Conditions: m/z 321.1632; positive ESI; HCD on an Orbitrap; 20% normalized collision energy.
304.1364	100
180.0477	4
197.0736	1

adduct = [M+H]+
neutral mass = 320.1558
formula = C17H24N2O2S
groups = amide; thiophene
name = 2-[(3-cyclopentylpropanoyl)amino]-4,5,6,7-tetrahydro-1-benzothiophene-3-carboxamide
smiles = NC(=O)c1c(NC(=O)CCC2CCCC2)sc2c1CCCC2
